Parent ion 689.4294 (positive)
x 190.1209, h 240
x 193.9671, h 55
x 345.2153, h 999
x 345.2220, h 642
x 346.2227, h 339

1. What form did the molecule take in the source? [2M+H]+
2. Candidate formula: C20H28N2O3
3. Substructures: phenol; urea; benzene ring
4. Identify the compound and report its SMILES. O=C(NC(C)c1cccc(O)c1)N1CC2(CCC2)C1C1CCOCC1
5. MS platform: Bruker timsTOF Pro 2
6. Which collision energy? 20 eV
7. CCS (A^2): 265.2
